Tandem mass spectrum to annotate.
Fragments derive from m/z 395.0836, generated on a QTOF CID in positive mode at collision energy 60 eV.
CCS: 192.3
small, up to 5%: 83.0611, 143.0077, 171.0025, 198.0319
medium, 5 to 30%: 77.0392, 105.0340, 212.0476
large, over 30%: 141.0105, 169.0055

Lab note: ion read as [M+H]+, so M = 395.0836 - 1.0073 = 394.0763 Da.
How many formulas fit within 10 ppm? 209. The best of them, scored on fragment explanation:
C18H17Cl2FN4O -0.1 ppm, 100%
C11H10F4N8O4 +0.5 ppm, 100%
C16H18N4O4S2 -1.6 ppm, 100%
C18H19ClN2O4S +2.3 ppm, 100%
While C18H19ClN2O4S and C11H10F4N8O4 explain an equal share of the peaks, the assignment goes to C18H19ClN2O4S (+2.3 ppm, RDBE 10).
Formulas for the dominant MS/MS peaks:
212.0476 C10H11ClNO2+, loss of C8H9NO2S
169.0055 C8H6ClO2+, loss of C10H14N2O2S
141.0105 C7H6ClO+, loss of C11H14N2O3S
105.0340 C7H5O+, loss of C11H15ClN2O3S; benzoyl
83.0611 C4H7N2+, loss of C14H13ClO4S
77.0392 C6H5+, loss of C12H15ClN2O4S; phenyl
Candidate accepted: c1cc(CN2CCN(S(=O)(=O)c3ccccc3)CC2)cc(Cl)c1C(=O)O, C18H19ClN2O4S.
